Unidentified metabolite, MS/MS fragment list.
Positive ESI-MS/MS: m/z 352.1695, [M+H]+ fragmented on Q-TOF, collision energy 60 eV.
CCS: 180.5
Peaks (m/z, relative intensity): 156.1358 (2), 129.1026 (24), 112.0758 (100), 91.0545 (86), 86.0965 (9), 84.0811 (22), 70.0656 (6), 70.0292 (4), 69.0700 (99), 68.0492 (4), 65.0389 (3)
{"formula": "C17H25N3O3S", "smiles": "Cc1ccc(S(=O)(=O)N2CCN(C(=O)N3CCCCC3)CC2)cc1"}
